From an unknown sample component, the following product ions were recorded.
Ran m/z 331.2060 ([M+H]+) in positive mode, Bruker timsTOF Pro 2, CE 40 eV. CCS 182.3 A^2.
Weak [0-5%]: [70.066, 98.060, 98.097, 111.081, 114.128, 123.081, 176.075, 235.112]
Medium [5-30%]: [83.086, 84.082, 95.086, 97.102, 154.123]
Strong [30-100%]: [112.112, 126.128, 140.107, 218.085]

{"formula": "C16H30N2O3S", "smiles": "C1(NS(=O)(=O)CC(=O)N2CCCC(C)CC2)CCC(C)CC1"}
